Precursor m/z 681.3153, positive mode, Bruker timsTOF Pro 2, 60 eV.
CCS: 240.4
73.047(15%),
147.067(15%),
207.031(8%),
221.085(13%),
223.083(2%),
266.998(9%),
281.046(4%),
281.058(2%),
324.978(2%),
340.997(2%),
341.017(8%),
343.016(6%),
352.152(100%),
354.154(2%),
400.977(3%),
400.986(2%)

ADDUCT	[2M+Na]+
NEUTRAL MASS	329.1627
FORMULA	C19H23NO4
FRAGMENTS	352.152 C19H23NNaO4+, 221.085 C15H11NO+
GROUPS	amide; methoxy; benzene ring; morpholine; furan
SMILES	COc1ccc(CCC(=O)N2CCOCC2c2ccc(C)o2)cc1
